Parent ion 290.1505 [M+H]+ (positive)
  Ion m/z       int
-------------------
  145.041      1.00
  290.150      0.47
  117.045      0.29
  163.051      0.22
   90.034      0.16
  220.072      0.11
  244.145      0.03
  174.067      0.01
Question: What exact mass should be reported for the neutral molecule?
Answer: 289.1426
Question: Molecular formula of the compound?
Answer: C15H19N3O3
Question: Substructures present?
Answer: carboxylic acid, amide, pyridine, imidazole
Question: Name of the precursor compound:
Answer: 2-[N-(2,2-dimethylpropyl)-1-{imidazo[1,2-a]pyridin-2-yl}formamido]acetic acid
Question: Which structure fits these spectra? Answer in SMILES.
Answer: CC(C)(C)CN(CC(=O)O)C(=O)c1cn2ccccc2n1
Question: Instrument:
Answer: Bruker timsTOF Pro 2
Question: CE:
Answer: stepped 20/40/60 eV
Question: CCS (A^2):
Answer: 168.8
